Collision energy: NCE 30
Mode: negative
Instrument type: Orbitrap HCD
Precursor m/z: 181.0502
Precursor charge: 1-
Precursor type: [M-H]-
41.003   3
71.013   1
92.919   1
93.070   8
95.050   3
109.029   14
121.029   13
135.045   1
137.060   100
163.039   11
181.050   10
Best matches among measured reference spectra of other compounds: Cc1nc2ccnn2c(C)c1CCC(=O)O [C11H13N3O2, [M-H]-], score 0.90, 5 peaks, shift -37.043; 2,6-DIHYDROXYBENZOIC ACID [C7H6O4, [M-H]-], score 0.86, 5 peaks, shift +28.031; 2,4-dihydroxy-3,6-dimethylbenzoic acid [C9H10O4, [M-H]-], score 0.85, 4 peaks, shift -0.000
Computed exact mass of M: 182.0579
Formulas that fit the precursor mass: C7H12F2OS (-1.2 ppm), C4H11ClN4O2 (+2.3 ppm), C9H10O4 (-2.4 ppm)
Suggest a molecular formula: C9H10O4
From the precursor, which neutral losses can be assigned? CO2 (carbon dioxide) to 137.060, C2H4O2 (acetic acid) to 121.029
What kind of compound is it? Phenylpropanoids and polyketides / Phenylpropanoic acids
In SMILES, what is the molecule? O=C(O)CCc1ccc(O)cc1O
